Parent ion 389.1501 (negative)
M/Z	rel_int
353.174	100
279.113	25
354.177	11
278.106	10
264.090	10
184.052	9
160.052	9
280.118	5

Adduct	[M+Cl]-
Candidate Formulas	C18H22N6O2 (+0.8 ppm), C18H27FN2O2S (+8.4 ppm), C16H32Cl2N2O2 (-9.6 ppm); 50 CHNOPSFCl formulas within 10 ppm
Formula	C18H22N6O2
Fragments	353.174 C18H21N6O2-; 278.106 C15H12N5O-; 264.090 C14H10N5O-; 184.052 C10H6N3O-; 160.052 C8H6N3O-
Neutral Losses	ClH (hydrogen chloride) to 353.174
Smiles	CN1CCOC(CNc2nc3ccccc3c(=O)[nH]2)C1c1cncn1C
Instrument	Bruker timsTOF Pro 2
Collision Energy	20/40/60 eV combined
Ccs	192.0
